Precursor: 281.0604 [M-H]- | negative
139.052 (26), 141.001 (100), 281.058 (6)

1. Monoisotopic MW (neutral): 282.0674
2. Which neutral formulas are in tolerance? C12H11F5O2 (-0.9 ppm), C12H14N2O4S (+0.9 ppm), C10H16FO6P (+2.9 ppm); 45 CHNOPSFCl formulas within 10 ppm
3. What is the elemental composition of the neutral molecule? C12H14N2O4S
4. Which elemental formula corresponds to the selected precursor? C12H13N2O4S-
5. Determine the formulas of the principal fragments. 141.001 C6H5O2S-; 139.052 C6H7N2O2-
6. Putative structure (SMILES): COC(=O)c1ccc(C(=O)NC2CCC(=O)NC2)s1
7. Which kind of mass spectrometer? Bruker timsTOF Pro 2
8. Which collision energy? 20 eV
9. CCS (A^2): 179.4
